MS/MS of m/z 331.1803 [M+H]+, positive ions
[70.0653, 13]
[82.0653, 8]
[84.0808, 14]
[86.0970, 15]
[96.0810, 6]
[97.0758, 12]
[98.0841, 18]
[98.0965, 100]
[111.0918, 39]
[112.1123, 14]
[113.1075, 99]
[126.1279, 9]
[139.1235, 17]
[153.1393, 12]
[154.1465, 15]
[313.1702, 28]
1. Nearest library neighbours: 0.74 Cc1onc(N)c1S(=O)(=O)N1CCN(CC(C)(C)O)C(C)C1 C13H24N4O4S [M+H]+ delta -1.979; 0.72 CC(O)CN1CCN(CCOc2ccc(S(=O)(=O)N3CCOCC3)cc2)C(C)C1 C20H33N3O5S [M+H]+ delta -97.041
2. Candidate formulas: C14H26N4O3S (+1.4 ppm), C11H28Cl2N6O (+8.7 ppm), C12H25F3N4OS (+8.8 ppm); 36 CHNOPSFCl formulas within 10 ppm
3. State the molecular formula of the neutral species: C14H26N4O3S
4. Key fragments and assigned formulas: 313.1702 C14H25N4O2S+; 113.1075 C6H13N2+; 111.0918 C6H11N2+; 98.0965 C6H12N+; 98.0841 C5H10N2+
5. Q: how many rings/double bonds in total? 4
6. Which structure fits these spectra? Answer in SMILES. Cc1cnn(C)c1S(=O)(=O)N1CCN(CC(C)(C)O)CC1C
7. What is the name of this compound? 1-{4-[(1,4-dimethyl-1H-pyrazol-5-yl)sulfonyl]-3-methylpiperazin-1-yl}-2-methylpropan-2-ol
8. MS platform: Bruker timsTOF Pro 2
9. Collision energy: 40 eV
10. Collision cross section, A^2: 170.2
